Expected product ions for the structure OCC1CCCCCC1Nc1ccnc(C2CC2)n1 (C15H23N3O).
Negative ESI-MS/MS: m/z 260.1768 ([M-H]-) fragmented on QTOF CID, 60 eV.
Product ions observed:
134.0721 (100) C7H8N3-; 117.0465 (8) C7H5N2-; 106.0403 (4) C5H4N3-; 92.0253 (29) C4H2N3-; 67.0297 (7)
Ion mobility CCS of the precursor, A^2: 166.0
